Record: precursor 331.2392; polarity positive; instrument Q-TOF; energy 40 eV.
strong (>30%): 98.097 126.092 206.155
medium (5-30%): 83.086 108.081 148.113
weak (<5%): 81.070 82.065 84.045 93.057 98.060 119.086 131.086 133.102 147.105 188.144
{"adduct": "[M+H]+", "formula": "C20H30N2O2", "fragments": "206.155 C13H20NO+; 148.113 C10H14N+; 131.086 C10H11+; 126.092 C7H12NO+; 108.081 C7H10N+; 98.097 C6H12N+; 93.057 C6H7N+; 83.086 C6H11+", "groups": "amide; secondary amine; benzene ring; piperidine; morpholine", "smiles": "Cc1ccc(C)c(C2CN(C(=O)C3CCNC(C)C3)C(C)CO2)c1", "name": "2-(2,5-dimethylphenyl)-5-methyl-4-[(2S,4S)-2-methylpiperidine-4-carbonyl]morpholine"}
